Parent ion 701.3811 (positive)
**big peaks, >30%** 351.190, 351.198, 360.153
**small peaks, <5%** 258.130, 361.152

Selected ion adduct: [2M+H]+. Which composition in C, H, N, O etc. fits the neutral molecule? C19H22N6O. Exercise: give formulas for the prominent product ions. 351.190 C19H23N6O+. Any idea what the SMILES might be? Cn1cc(-c2n[nH]cc2C(=O)N2CCCC(Nc3ccccc3)C2)cn1. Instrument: Bruker timsTOF Pro 2. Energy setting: 20 eV. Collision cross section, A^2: 253.8.
